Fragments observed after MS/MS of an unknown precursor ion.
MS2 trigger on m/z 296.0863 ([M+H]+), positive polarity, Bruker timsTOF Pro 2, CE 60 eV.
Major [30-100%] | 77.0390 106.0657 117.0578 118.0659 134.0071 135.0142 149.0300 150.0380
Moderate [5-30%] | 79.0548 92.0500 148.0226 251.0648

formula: C16H13N3OS
name: 3-[4-(5-methylpyridin-3-yl)-1,3-thiazol-2-yl]benzamide
smiles: Cc1cncc(-c2csc(-c3cccc(C(N)=O)c3)n2)c1
